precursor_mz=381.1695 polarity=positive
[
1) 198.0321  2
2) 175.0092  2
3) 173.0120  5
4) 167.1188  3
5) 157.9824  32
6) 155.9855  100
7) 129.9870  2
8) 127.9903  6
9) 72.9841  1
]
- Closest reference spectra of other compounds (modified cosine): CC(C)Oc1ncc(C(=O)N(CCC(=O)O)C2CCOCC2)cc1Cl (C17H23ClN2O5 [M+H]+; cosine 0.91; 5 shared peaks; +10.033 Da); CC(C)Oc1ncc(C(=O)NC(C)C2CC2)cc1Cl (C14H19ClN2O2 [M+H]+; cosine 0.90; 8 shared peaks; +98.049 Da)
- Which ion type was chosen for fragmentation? [M+H]+
- Monoisotopic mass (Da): 380.1615
- Give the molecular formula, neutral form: C18H25ClN4O3
- Elemental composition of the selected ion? C18H26ClN4O3+
- Molecular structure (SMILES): CC(C)Oc1ncc(C(=O)NC(C)(C)c2noc(C(C)(C)C)n2)cc1Cl
- What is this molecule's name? N-[2-(5-tert-butyl-1,2,4-oxadiazol-3-yl)propan-2-yl]-5-chloro-6-(propan-2-yloxy)pyridine-3-carboxamide
- Which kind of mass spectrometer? Bruker timsTOF Pro 2
- Energy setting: 40 eV
- Collision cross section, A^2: 200.8
